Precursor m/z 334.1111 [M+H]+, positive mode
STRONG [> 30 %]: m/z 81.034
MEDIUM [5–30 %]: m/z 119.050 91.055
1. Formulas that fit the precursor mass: C10H19N7O2S2 (-1.0 ppm), C17H19NO4S (+1.0 ppm), C12H14F3N5O3 (-3.2 ppm), C19H21Cl2N (-3.8 ppm); 66 CHNOPSFCl formulas within 10 ppm
2. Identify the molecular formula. C17H19NO4S
3. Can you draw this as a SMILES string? Cc1ccc(C(=O)N(Cc2ccco2)C2CCS(=O)(=O)C2)cc1
4. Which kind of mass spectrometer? Bruker timsTOF Pro 2
5. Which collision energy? 60 eV
6. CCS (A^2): 175.0
